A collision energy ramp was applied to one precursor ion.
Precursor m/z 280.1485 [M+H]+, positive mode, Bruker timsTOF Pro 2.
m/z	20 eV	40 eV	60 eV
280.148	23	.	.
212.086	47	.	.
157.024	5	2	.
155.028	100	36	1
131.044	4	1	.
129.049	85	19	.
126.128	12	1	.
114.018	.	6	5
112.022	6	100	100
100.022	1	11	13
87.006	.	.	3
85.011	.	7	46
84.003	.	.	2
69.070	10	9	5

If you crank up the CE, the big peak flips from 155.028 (C6H7N2OS+) to 112.022 (C5H6NS+).
{"formula": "C14H21N3OS", "smiles": "CC(C1CC1)N(C(=O)NCCc1cscn1)C1CC1"}
